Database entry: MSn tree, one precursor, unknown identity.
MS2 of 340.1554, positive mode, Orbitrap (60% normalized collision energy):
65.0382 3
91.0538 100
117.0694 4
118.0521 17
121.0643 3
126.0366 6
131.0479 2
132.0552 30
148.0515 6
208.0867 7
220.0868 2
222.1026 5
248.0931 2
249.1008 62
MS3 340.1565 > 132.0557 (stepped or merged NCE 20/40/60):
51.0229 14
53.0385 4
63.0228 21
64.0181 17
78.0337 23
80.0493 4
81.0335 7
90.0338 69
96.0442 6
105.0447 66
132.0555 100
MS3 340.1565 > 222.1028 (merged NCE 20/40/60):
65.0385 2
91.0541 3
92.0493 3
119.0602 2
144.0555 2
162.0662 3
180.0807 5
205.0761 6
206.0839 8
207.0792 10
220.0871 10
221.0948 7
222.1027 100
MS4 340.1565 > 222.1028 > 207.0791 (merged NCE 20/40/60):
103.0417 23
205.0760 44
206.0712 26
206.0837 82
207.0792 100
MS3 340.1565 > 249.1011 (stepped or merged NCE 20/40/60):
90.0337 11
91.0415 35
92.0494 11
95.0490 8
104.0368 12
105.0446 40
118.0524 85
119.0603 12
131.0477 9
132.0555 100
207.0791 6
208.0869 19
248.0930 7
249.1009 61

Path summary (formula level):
C21H18N5+ -(C7H7)-> C14H11N5+
Note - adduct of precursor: [M+H]+
Proposed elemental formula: C21H17N5
Suggested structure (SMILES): c1ccc(Cn2c3ccccc3n3c(Nc4ccccc4)nnc23)cc1
